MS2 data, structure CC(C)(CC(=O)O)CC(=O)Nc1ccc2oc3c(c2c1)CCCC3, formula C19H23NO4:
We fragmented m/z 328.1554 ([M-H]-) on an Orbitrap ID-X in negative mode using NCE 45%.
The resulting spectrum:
97.065 131 C6H9O-
186.092 269 C12H12NO-
284.165 999 C18H22NO2-
328.155 46 C19H22NO4-
